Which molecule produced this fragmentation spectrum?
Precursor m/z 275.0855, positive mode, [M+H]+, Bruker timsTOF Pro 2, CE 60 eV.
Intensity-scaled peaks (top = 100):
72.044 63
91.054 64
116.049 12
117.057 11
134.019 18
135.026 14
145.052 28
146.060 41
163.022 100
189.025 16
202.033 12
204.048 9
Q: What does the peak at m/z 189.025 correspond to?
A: C10H7NOS+
Q: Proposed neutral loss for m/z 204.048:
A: C3H5NO
Q: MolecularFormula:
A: C14H14N2O2S
Q: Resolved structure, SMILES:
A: CN(C)C(=O)c1cnc(-c2ccc3c(c2)CCO3)s1
Q: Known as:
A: 2-(2,3-dihydro-1-benzofuran-5-yl)-N,N-dimethyl-1,3-thiazole-5-carboxamide
